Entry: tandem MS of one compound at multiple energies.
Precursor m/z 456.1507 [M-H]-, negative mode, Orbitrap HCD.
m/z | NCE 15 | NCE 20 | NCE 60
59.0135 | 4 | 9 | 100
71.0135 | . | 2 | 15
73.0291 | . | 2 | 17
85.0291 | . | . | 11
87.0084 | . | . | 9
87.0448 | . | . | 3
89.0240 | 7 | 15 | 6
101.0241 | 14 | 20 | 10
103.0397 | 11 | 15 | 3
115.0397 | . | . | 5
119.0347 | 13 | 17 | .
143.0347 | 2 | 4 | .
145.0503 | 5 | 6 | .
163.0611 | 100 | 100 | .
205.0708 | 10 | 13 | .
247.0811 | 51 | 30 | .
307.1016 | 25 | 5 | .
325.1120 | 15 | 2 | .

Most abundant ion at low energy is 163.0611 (C6H11O5-); at high energy it is 59.0135 (C2H3O2-).
{"formula": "C20H27NO11", "smiles": "OCC1OC(OC(C#N)c2ccc(O)cc2)C(OC2OC(C)C(O)C(O)C2O)C(O)C1O"}
